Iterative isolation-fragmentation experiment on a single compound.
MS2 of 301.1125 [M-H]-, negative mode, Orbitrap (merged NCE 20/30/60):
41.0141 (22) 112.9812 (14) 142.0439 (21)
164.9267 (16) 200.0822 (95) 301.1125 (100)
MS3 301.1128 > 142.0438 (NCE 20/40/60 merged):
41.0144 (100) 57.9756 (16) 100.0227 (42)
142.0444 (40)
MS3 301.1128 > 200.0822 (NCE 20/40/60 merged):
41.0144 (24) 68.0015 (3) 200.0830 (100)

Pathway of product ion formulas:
C15H17N4OS- -(C10H9NO)-> C5H8N3S-
Formula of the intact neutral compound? C15H18N4OS. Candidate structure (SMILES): CCCc1nsc(NC2CCc3ccccc3NC2=O)n1.
